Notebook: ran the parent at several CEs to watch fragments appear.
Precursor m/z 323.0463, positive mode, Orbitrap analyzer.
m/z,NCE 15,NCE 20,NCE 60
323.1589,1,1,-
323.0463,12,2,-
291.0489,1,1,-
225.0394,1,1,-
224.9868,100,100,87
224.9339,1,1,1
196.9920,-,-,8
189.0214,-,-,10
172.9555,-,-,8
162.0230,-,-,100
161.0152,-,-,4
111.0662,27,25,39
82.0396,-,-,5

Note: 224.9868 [C11H7Cl2O+] is the top peak at low CE, replaced by 162.0230 [C10H7Cl+] once the energy is high.
adduct: [M+H]+
fragments: 224.9868 C11H7Cl2O+, 162.0230 C10H7Cl+, 111.0662 C4H7N4+
formula: C14H12Cl2N4O
smiles: Cc1nc(NCc2ccc(-c3cc(Cl)cc(Cl)c3)o2)n[nH]1
